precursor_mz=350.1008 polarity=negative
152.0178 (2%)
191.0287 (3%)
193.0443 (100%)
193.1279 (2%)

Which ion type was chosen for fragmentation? [M-H]-
Q: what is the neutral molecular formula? C16H21N3O2S2
Exercise: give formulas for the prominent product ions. 193.0443 C9H9N2OS-
What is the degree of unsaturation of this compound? 8
Structure, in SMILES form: Cc1sc2nc(CSC(C)C(=O)N3CCCC3)[nH]c(=O)c2c1C
Which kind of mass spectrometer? Bruker timsTOF Pro 2
Which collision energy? 40 eV
CCS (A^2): 182.5
